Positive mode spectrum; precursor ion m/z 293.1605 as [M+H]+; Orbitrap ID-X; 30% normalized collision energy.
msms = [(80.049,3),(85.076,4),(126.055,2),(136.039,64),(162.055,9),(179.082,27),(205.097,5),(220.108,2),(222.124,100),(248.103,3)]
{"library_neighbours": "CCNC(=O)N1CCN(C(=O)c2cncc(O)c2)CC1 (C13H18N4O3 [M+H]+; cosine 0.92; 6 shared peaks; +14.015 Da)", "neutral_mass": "292.1535", "formula": "C14H20N4O3", "groups": "amide; urea; pyridine; piperazine", "smiles": "C1CN(C(=O)c2ccn(C)c(=O)c2)CCN1C(=O)NCC"}
